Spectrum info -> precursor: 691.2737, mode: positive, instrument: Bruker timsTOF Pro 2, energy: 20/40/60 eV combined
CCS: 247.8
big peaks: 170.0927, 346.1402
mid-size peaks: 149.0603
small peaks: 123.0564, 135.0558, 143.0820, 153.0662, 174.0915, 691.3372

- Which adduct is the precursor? [2M+H]+
- Determine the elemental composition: C17H19N3O5
- Putative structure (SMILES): O=C(Cc1ccc2c(c1)OCCO2)NC1COCC1Oc1cn[nH]c1
